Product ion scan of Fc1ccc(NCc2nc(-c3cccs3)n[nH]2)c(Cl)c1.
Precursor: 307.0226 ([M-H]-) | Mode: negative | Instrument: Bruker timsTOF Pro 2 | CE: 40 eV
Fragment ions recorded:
- 94.9947 | 2
- 108.0250 | 18 <C6H3FN->
- 135.0148 | 2
- 144.0018 | 100 <C6H4ClFN->
- 159.0353 | 4
- 163.0210 | 21
- 271.0456 | 2 <C13H8FN4S->
Ion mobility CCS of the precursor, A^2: 246.0
